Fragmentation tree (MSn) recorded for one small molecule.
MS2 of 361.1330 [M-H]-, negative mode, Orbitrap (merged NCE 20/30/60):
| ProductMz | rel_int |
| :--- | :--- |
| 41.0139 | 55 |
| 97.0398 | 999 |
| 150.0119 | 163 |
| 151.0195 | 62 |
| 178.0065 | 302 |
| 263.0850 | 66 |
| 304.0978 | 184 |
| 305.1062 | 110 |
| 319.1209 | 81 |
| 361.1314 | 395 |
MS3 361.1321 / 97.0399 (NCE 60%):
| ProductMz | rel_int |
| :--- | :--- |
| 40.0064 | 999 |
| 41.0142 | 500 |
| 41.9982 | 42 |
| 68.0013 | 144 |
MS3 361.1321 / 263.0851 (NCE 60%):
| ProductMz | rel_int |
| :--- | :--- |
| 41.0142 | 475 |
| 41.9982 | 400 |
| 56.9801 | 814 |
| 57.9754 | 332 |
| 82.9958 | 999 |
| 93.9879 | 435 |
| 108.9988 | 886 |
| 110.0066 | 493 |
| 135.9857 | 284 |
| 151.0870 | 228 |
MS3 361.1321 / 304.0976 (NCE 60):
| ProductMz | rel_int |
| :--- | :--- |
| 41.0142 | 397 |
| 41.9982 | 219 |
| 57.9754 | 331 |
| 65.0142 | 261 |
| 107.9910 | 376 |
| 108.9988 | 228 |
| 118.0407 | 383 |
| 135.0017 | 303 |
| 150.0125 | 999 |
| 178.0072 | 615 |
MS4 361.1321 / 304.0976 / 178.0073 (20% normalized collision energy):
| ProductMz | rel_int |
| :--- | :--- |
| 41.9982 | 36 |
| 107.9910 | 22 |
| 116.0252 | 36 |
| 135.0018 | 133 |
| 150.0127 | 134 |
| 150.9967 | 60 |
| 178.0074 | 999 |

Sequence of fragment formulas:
C17H21N4O3S-, minus C13H16N2O2S gives C4H5N2O-
C17H21N4O3S-, minus C4H6N2O gives C13H15N2O2S-
{"formula": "C17H22N4O3S", "smiles": "CCc1nnc(-c2cc(NC(=O)C3CCN(C(C)=O)CC3)c(C)s2)o1", "name": "1-ACETYL-N-[5-(5-ETHYL-1,3,4-OXADIAZOL-2-YL)-2-METHYLTHIOPHEN-3-YL]PIPERIDINE-4-CARBOXAMIDE"}
